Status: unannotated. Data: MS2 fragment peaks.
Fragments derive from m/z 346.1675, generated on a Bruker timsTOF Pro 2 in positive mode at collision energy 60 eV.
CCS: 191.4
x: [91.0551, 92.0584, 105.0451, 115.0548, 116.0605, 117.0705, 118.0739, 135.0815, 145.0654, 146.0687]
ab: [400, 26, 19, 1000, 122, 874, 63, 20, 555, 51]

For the [M+H]+ case the neutral comes to 346.1675 - 1.0073 = 345.1602 Da.
A 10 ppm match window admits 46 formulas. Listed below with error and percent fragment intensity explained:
C17H20FN5O2 +0.3 ppm, 100%
C14H21F2N5O3 -3.0 ppm, 100%
C20H19N5O +3.7 ppm, 98%
C12H23N7O3S +5.5 ppm, 100%
Rather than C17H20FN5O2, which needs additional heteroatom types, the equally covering C20H19N5O is selected (+3.7 ppm, RDBE 14).
Here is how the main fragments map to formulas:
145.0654 C10H9O+, loss of C10H11N5
117.0705 C9H9+, loss of C11H11N5O
115.0548 C9H7+, loss of C11H13N5O
91.0551 C7H7+, loss of C13H13N5O; benzyl/tropylium
Observed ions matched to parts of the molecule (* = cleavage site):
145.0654 *C(=O)c1ccc2c(c1)CCC2
117.0705 *c1ccc2c(c1)CCC2
115.0548 *c1ccc2c(c1)CCC2
With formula C20H19N5O, the structure that explains the spectrum is O=C(c1ccc2c(c1)CCC2)N1CCn2c(nnc2-c2cccnc2)C1.
